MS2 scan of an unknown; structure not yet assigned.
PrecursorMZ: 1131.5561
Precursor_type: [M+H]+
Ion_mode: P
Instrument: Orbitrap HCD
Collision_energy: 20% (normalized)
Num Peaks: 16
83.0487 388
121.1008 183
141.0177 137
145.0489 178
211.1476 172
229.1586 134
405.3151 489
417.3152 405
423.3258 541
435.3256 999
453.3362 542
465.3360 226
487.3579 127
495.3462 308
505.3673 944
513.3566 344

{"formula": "C55H86O24", "name": "beta-Escin", "smiles": "CC=C(C)C(=O)OC1C(OC(C)=O)C2(CO)C(O)CC3(C)C(=CCC4C5(C)CCC(OC6OC(C(=O)O)C(OC7OC(CO)C(O)C(O)C7O)C(O)C6OC6OC(CO)C(O)C(O)C6O)C(C)(CO)C5CCC43C)C2CC1(C)C", "main_family": "Sapindaceae"}
